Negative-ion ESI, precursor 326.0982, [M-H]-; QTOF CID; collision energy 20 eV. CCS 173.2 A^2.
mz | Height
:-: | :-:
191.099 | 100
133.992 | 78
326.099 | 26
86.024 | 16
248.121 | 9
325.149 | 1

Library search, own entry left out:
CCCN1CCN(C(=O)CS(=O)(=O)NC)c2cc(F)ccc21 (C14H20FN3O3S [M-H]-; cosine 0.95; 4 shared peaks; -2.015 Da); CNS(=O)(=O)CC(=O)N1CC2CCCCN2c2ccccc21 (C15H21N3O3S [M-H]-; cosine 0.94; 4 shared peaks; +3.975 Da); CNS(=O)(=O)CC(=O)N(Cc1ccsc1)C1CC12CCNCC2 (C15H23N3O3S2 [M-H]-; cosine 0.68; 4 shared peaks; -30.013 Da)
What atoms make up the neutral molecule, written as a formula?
C14H18FN3O3S
Structure, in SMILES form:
CNS(=O)(=O)CC(=O)N1CCN(C2CC2)c2ccc(F)cc21
